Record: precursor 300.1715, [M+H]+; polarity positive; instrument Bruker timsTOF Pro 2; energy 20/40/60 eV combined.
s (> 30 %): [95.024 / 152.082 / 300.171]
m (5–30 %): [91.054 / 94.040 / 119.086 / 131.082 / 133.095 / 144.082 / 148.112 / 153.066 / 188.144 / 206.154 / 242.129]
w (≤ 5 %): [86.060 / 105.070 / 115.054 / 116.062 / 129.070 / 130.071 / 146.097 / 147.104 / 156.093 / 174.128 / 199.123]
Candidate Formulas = C9H23ClFN7O (+1.9 ppm), C17H21N3O2 (+2.8 ppm), C9H26ClN7S (-5.6 ppm); 21 CHNOPSFCl formulas within 10 ppm
Formula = C17H21N3O2
Precursor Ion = C17H22N3O2+
Fragments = 242.129 C14H16N3O+, 206.154 C13H20NO+, 188.144 C13H18N+, 153.066 C7H9N2O2+, 152.082 C7H10N3O+, 148.112 C10H14N+, 119.086 C9H11+, 95.024 C4H3N2O+
Diagnostic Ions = 91.054 = benzyl/tropylium
Groups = amide; benzene ring; morpholine; pyrazole
Smiles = Cc1ccc(C)c(C2CN(C(=O)c3cc[nH]n3)C(C)CO2)c1
